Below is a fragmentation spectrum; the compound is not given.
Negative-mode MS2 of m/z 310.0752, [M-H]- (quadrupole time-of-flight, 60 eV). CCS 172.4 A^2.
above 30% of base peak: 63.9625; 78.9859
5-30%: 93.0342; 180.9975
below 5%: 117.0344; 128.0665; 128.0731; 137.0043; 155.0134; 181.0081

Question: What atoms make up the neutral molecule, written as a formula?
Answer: C14H17NO5S
Question: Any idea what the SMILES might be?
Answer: CS(=O)(=O)c1ccccc1C(=O)N1CCC(C)(C(=O)O)C1
